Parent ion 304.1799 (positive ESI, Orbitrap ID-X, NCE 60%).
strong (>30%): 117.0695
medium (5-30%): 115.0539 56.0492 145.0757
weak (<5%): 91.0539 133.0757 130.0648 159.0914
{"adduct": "[M+H]+", "formula": "C20H21N3", "groups": "tertiary amine; benzene ring; imidazole", "smiles": "C1C(n2c(C)nc3ccccc32)CN1C1Cc2ccccc2C1"}
